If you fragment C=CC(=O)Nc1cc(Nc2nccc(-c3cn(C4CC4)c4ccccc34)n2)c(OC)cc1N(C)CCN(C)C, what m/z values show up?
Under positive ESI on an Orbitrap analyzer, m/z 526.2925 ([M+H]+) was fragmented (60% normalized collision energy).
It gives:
30-100% | 72.080 [C4H10N+]
5-30% | 70.065 [C4H8N+]
0-5% | 44.049 [C2H6N+], 56.049 [C3H6N+]
